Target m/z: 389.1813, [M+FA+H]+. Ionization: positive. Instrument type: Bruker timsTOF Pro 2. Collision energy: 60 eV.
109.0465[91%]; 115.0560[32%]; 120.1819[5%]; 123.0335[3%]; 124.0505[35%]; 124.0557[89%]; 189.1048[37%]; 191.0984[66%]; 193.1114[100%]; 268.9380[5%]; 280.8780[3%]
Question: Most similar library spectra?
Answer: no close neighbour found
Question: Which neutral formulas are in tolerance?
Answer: C18H22N4O3 (-1.9 ppm), C13H31ClN4S2 (+2.0 ppm), C14H30O7S (-7.8 ppm), C19H20F2N4 (+8.6 ppm); 50 CHNOPSFCl formulas within 10 ppm
Question: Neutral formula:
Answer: C18H22N4O3
Question: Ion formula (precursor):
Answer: C19H25N4O5+
Question: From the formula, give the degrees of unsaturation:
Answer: 10
Question: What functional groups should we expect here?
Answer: ester; amide; tertiary amine; benzene ring; pyrazole
Question: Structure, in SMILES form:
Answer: CCOC(=O)c1cnn(C)c1NC(=O)CN1CCc2ccccc2C1
